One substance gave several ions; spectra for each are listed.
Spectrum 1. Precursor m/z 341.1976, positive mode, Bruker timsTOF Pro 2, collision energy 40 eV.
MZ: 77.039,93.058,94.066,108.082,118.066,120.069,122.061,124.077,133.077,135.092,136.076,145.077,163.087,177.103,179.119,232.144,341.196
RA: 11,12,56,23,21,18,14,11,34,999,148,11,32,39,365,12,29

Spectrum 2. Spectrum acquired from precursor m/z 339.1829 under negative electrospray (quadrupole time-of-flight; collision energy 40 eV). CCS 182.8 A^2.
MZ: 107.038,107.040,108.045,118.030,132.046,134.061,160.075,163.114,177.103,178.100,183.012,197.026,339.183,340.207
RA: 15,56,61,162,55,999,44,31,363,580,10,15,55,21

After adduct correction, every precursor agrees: 340.1903 from 341.1976 as [M+H]+; 340.1902 from 339.1829 as [M-H]-.
{"formula": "C19H24N4O2", "fragments": "from the [M+H]+ precursor, 179.119 C10H15N2O+; 177.103 C10H13N2O+; 136.076 C8H10NO+; 135.092 C8H11N2+; 94.066 C6H8N+", "smiles": "Cn1ncc2c1CC(C(=O)N1CCN(c3ccccc3O)CC1)CC2"}
